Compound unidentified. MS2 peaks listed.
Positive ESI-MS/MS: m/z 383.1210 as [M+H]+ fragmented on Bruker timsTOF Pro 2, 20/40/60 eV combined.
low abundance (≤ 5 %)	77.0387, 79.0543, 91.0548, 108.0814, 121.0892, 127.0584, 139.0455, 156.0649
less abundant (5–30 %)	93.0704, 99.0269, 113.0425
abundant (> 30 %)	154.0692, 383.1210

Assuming [M+H]+, what neutral mass results? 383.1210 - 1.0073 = 382.1137 Da.
Mass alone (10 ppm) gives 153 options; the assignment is C16H22N4O3S2, error +1.0 ppm, RDBE 8.
Explained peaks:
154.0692 C8H12NS+, loss of C8H11N3O3S
139.0455 C7H9NS+, loss of C9H14N3O3S
Our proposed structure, CC(C)(C)c1csc(Cn2cnc3c(c2=O)CCN(S(C)(=O)=O)C3)n1, matches the formula C16H22N4O3S2.
